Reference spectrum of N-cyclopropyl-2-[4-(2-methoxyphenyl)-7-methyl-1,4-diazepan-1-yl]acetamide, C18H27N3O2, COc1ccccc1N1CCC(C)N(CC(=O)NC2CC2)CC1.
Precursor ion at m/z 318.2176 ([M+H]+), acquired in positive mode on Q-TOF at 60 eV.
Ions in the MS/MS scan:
91.0549 13 C7H7+
118.0658 17 C8H8N+
120.0449 100 C7H6NO+
133.0525 16 C8H7NO+
134.0606 32 C8H8NO+
135.0682 13 C8H9NO+
136.0762 11 C8H10NO+
